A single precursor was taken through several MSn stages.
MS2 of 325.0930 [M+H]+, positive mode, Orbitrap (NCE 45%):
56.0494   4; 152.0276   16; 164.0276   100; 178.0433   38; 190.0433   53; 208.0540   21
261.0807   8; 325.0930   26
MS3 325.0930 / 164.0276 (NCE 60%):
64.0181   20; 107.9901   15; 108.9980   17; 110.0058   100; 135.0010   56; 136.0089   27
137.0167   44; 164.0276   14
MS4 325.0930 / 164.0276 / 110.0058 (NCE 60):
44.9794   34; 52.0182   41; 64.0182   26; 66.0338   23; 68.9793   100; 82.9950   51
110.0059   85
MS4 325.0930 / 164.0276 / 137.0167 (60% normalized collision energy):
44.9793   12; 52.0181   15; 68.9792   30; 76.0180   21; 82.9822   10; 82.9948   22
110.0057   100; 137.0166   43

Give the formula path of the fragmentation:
C14H15F2N4OS+, minus C7H9F2NO gives C7H6N3S+, minus C2H2N2 gives C5H4NS+
C14H15F2N4OS+, minus C7H9F2NO gives C7H6N3S+, minus CHN gives C6H5N2S+
formula	C14H14F2N4OS
smiles	O=C(NC1CN(c2ncnc3ccsc23)C1)C1CC(F)(F)C1
